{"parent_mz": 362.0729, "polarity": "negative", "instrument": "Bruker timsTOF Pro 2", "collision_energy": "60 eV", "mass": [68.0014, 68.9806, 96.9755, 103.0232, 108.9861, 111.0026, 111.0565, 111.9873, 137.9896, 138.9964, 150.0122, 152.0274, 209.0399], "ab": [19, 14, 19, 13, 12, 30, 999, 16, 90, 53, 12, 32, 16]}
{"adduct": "[M-H]-", "formula": "C17H18ClN3O2S", "name": "N-{4-[2-(6-chloro-2,3-dihydro-1H-indol-1-yl)-2-oxoethyl]-1,3-thiazol-2-yl}-2-methylpropanamide", "smiles": "c1cc2c(cc1Cl)N(C(=O)Cc1csc(NC(=O)C(C)C)n1)CC2"}
